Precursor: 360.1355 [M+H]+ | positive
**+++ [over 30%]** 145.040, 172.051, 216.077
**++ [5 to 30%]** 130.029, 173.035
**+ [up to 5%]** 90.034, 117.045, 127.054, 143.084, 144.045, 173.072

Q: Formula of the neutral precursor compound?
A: C21H17N3O3
Q: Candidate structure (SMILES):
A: O=C(NCCOc1ccc2ccccc2c1)c1n[nH]c(=O)c2ccccc12
Q: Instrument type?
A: Bruker timsTOF Pro 2
Q: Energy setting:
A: 40 eV
Q: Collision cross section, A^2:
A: 176.5
